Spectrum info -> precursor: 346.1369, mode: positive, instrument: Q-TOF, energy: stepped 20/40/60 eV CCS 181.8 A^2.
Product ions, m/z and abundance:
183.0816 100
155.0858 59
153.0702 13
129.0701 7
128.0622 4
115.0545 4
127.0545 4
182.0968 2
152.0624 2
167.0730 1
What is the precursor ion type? [M+H]+. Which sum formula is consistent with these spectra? C18H17F2N3O2. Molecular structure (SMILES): Cc1ccc2c(C(=O)NC(C)c3noc(C(F)F)n3)c(C)ccc2c1. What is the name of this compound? N-{1-[5-(difluoromethyl)-1,2,4-oxadiazol-3-yl]ethyl}-2,6-dimethylnaphthalene-1-carboxamide.
